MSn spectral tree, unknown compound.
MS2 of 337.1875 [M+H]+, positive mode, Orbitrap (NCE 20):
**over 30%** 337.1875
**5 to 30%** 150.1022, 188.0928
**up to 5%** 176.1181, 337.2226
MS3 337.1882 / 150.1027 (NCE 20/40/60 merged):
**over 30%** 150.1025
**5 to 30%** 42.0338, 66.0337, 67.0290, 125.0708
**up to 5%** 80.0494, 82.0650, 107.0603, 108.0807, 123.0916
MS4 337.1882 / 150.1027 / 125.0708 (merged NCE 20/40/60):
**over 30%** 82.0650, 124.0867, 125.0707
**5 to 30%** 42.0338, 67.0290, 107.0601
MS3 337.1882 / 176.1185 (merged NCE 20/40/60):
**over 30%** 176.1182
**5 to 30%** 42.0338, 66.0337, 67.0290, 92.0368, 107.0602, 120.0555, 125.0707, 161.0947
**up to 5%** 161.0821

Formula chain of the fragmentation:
C17H21N8+, minus C9H9N5 gives C8H12N3+
C17H21N8+, minus C7H7N5 gives C10H14N3+
Question: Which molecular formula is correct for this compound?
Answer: C17H20N8
Question: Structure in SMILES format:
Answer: Cc1cc(C)nc(N2CCN(c3ccc(-n4cccn4)nn3)CC2)n1
